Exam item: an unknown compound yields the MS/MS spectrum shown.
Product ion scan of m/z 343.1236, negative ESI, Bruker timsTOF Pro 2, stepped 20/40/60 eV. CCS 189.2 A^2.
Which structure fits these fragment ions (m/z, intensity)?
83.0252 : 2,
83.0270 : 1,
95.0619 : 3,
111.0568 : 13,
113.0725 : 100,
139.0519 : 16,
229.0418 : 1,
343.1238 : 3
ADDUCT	[M-H]-
FRAGMENTS	139.0519 C6H7N2O2-, 113.0725 C5H9N2O-, 111.0568 C5H7N2O-
FORMULA	C17H20N4O2S
RDBE	10
GROUPS	amide; urea; benzene ring; thiazole
SMILES	Cc1nc(-c2ccccc2)sc1CNC(=O)NCC(=O)NC1CC1
